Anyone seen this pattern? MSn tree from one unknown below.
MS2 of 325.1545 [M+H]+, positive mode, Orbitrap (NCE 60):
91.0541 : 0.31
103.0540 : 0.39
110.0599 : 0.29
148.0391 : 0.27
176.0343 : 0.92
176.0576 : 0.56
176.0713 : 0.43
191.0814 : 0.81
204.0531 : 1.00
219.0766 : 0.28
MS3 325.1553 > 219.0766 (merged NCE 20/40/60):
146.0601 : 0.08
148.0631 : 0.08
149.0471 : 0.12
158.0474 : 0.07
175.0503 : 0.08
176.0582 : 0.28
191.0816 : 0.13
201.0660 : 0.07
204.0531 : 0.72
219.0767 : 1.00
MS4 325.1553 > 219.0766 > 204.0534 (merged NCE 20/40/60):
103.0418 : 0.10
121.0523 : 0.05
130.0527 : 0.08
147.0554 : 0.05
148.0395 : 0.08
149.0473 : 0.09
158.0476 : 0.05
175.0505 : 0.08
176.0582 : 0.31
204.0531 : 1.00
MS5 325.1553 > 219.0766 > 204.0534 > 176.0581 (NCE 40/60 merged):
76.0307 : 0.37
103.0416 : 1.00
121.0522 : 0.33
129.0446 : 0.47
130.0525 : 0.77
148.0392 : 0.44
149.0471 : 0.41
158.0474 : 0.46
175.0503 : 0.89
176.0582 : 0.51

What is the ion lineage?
C19H21N2O3+ -(C8H10)-> C11H11N2O3+ -(CH3)-> C10H8N2O3+ -(CO)-> C9H8N2O2+
FORMULA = C19H20N2O3
SMILES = COc1ccc2c(c1OC)C(C)=NC(Cc1ccccc1)C(=O)N2
